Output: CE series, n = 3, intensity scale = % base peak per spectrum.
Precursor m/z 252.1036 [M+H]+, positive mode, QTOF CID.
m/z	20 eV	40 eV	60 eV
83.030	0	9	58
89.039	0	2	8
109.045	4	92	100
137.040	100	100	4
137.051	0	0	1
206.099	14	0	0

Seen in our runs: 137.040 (C8H6FO+) tops the low-energy scan, 109.045 (C7H6F+) tops the high-energy scan.
{"fragments": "206.099 C12H13FNO+, 137.040 C8H6FO+, 109.045 C7H6F+", "formula": "C13H14FNO3", "smiles": "C1CCC1(NC(=O)c1ccc(C)c(F)c1)C(=O)O", "name": "1-(3-fluoro-4-methylbenzamido)cyclobutane-1-carboxylic acid"}
